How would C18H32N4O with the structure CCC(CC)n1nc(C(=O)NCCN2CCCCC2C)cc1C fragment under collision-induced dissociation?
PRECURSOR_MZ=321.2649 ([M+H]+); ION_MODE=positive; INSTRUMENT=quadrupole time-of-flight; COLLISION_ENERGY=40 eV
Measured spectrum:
108.0566 25 C5H6N3+
109.0405 28 C5H5N2O+
126.1283 8 C8H16N+
152.0825 100 C7H10N3O+
178.1350 2 C10H16N3+
179.1184 5 C10H15N2O+
222.1610 70 C12H20N3O+
